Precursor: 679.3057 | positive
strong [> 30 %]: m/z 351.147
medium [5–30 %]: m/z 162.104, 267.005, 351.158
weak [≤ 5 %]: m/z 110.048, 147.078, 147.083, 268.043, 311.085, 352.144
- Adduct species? [2M+Na]+
- Molecule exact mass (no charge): 328.1587
- Give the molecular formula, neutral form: C19H21FN2O2
- Elucidated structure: O=C(CNC1CCCc2c(O)cccc21)NCc1ccc(F)cc1
- Instrument: Bruker timsTOF Pro 2
- CE: 60 eV
- Collision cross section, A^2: 254.1
